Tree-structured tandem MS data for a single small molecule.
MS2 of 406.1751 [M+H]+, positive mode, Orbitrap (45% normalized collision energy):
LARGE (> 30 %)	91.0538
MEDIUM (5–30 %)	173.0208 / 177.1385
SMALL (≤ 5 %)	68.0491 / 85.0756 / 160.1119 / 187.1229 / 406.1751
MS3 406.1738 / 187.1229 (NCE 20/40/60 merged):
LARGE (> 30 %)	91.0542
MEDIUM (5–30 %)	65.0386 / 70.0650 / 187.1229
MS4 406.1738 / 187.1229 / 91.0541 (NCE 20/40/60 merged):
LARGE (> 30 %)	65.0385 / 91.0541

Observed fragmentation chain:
C21H23F3N3O2+, minus C9H8F3NO2 gives C12H15N2+, minus C5H8N2 gives C7H7+
Formula: C21H22F3N3O2
Smiles: O=C(CNC(=O)c1cccc(C(F)(F)F)c1)NC1CCN(Cc2ccccc2)C1
